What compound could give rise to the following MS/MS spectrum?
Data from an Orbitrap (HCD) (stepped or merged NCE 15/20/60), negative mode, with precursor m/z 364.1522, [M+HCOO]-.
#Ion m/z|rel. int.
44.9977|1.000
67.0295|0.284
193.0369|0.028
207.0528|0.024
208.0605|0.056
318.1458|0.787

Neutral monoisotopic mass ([M+HCOO]-): 364.1522 - 44.9982 = 319.1540 Da
Against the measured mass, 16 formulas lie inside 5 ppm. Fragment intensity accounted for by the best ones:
C9H21N9O2S +0.3 ppm, 100%
C9H18F5N7 -1.2 ppm, 95%
C17H17N7 -1.7 ppm, 95%
C16H21N3O4 +2.5 ppm, 100%
C14H23F2N3OS +3.2 ppm, 100%
Coverage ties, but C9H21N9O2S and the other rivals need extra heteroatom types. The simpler C16H21N3O4 is right (+2.5 ppm; RDBE 8).
Key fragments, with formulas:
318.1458 C16H20N3O4-, loss of formic acid from the adduct (CH2O2)
208.0605 C10H10NO4-, loss of C7H12N2O2
67.0295 C3H3N2-, loss of C14H19NO6
Substructure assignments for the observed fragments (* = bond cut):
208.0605 *NC(=O)c1cc(OC)c(OC)c(OC)c1
67.0295 *n1ccnc1
Best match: N-[3-(1H-imidazol-1-yl)propyl]-3,4,5-trimethoxybenzamide (C16H21N3O4), SMILES COc1cc(C(=O)NCCCn2ccnc2)cc(OC)c1OC
